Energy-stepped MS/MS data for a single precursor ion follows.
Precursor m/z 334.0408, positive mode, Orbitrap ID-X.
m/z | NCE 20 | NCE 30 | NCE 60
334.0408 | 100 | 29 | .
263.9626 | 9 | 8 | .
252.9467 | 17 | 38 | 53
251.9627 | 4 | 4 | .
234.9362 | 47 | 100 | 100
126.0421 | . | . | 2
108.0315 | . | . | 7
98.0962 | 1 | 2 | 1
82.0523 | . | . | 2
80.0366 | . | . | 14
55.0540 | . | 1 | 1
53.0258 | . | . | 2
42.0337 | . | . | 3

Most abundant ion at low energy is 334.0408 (C11H17IN3O+); at high energy it is 234.9362 (C5H4IN2O+).
1. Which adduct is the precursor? [M+H]+
2. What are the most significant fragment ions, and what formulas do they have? 234.9362 C5H4IN2O+; 80.0366 C4H4N2+
3. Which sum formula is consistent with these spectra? C11H16IN3O
4. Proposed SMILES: CC1CCCCN1C(=O)c1nn(C)cc1I
